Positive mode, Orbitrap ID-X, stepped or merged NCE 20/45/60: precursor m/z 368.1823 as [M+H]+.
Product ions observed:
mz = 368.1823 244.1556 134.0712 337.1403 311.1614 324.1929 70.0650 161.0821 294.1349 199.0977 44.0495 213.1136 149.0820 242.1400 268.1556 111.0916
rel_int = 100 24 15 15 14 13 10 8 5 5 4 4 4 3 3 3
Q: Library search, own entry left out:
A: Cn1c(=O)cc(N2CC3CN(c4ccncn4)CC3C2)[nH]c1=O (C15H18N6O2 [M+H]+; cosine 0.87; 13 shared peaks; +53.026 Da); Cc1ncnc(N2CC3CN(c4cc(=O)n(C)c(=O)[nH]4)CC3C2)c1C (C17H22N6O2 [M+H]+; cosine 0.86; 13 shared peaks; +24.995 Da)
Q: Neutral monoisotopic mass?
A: 367.1757
Q: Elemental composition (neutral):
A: C18H21N7O2
Q: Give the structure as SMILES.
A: Cc1cc2c(N3CC4CN(c5cc(=O)n(C)c(=O)[nH]5)CC4C3)nccn2n1
